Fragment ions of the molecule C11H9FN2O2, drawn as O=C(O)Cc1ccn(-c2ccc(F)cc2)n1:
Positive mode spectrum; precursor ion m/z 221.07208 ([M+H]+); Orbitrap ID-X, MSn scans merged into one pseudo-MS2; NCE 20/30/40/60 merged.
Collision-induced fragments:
57.01344; 0.04 / 75.02284; 0.16 / 81.01340; 0.03 / 91.05415; 0.04 / 95.02914; 0.07 / 101.03852; 0.05 / 107.02908; 0.31 / 108.03689; 0.19 / 113.03965; 0.19 / 119.04908; 0.08 / 121.04472; 0.03 / 122.03996; 0.08 / 123.03521; 0.17 / 128.04937; 0.09 / 129.04463; 0.08 / 134.03998; 0.12 / 135.04775; 0.57 / 148.05561; 0.68 / 175.06663; 1.00 / 221.07215; 0.04
